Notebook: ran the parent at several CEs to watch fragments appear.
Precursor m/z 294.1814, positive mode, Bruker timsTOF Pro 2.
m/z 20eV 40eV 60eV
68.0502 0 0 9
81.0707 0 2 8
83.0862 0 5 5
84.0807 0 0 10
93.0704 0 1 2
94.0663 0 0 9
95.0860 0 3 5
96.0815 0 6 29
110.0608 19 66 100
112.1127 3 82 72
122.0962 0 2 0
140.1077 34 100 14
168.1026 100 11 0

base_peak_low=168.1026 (C9H14NO2+); base_peak_high=110.0608 (C6H8NO+)
Question: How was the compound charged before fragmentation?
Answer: [M+H]+
Question: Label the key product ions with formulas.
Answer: 168.1026 C9H14NO2+, 140.1077 C8H14NO+, 112.1127 C7H14N+, 110.0608 C6H8NO+, 96.0815 C6H10N+, 84.0807 C5H10N+
Question: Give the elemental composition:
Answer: C15H23N3O3
Question: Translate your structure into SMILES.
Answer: Cc1nc(C)c(CNC(=O)CN2CCCCCCC2=O)o1
